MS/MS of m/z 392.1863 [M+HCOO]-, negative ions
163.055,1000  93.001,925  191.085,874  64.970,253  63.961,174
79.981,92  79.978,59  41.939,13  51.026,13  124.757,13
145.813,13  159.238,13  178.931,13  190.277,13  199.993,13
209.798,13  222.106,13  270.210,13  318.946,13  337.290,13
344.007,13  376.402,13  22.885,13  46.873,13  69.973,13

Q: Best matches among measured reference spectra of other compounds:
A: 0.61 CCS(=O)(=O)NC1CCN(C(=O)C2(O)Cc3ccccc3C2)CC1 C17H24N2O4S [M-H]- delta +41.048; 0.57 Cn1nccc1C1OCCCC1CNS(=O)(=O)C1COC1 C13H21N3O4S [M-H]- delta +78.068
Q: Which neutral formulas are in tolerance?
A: C15H29N3O4S (+0.6 ppm), C20H26FNO3 (-4.5 ppm), C16H30NO5P (+5.6 ppm); 33 CHNOPSFCl formulas within 10 ppm
Q: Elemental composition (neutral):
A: C15H29N3O4S
Q: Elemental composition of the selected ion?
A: C16H30N3O6S-
Q: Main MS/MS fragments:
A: 191.085 C7H15N2O2S-, 163.055 C5H11N2O2S-, 93.001 C2H5O2S-
Q: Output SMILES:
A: CCS(=O)(=O)N1CCC(NC(=O)NC2CCOC(C)(C)C2)CC1
Q: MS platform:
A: Bruker timsTOF Pro 2
Q: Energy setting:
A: 60 eV
Q: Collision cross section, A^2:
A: 207.7
